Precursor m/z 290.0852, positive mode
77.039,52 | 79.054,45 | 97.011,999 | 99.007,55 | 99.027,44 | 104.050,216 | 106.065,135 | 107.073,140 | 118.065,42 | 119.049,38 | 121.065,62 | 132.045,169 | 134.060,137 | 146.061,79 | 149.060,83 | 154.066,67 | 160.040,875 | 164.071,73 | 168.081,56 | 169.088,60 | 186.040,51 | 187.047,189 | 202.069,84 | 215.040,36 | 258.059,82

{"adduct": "[M+H]+", "formula": "C15H15NO3S", "smiles": "N(C(=O)Cc1ccsc1)c1cc(C(=O)OC)ccc1C", "instrument": "Bruker timsTOF Pro 2", "collision_energy": "40 eV", "ccs": "168.0"}
